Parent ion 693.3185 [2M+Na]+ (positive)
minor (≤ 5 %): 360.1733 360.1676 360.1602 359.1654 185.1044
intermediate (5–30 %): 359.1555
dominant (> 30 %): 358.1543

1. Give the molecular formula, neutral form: C20H21N3O2
2. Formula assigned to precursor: C40H42N6NaO4+
3. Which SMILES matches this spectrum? Cc1cc(C)n(-c2ccccc2CNC(=O)Cc2cccc(O)c2)n1
4. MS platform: Bruker timsTOF Pro 2
5. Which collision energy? 60 eV
6. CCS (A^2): 253.7
